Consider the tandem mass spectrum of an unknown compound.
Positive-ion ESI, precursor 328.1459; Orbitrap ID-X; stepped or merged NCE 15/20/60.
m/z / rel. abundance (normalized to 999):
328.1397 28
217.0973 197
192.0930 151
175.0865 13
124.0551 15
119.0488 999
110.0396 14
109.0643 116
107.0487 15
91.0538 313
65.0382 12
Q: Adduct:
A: [M+H]+
Q: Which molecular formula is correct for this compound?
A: C18H18FN3O2
Q: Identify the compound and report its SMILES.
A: CC(CC(=O)Nc1ccc(F)cc1)=NNC(=O)c1ccccc1C
